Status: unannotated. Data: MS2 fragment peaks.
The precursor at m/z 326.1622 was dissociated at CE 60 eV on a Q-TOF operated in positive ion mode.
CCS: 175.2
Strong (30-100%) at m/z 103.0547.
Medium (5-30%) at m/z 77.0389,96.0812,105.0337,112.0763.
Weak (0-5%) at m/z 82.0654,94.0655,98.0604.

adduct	[M+H]+
formula	C17H19N5O2
groups	alcohol; tertiary amine; benzene ring; pyrrolidine
smiles	C1CC(O)(Cn2ccnn2)CN1Cc1ncc(-c2ccccc2)o1
name	1-[(5-phenyl-1,3-oxazol-2-yl)methyl]-3-[(1H-1,2,3-triazol-1-yl)methyl]pyrrolidin-3-ol
